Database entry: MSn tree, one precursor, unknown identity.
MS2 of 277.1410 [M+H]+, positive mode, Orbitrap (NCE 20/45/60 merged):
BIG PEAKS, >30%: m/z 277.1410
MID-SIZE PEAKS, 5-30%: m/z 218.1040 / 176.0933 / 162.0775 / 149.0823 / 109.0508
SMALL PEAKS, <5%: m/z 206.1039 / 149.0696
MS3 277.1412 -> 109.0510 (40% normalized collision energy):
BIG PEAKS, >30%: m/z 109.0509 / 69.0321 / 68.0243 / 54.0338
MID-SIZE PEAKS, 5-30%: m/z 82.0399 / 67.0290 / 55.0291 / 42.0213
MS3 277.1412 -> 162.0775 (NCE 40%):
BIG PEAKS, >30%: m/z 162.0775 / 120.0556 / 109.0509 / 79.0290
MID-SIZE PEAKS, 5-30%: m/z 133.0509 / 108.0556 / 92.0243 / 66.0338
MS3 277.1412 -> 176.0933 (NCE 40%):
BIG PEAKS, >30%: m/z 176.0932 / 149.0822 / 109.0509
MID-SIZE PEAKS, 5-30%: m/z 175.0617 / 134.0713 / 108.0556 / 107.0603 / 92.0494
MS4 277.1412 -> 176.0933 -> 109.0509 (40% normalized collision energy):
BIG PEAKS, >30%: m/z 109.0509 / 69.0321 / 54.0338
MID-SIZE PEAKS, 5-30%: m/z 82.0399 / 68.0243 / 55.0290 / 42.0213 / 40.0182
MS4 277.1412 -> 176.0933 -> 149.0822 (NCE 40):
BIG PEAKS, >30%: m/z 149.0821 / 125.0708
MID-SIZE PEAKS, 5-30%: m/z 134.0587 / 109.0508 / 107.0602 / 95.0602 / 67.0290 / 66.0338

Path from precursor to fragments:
C12H17N6O2+ -(C5H9NO2)-> C7H8N5+
C12H17N6O2+ -(C4H7NO2)-> C8H10N5+ -(CHN)-> C7H9N4+
FORMULA	C12H16N6O2
SMILES	CNC(=O)C1CN(c2cc(C)nc3ncnn23)CCO1
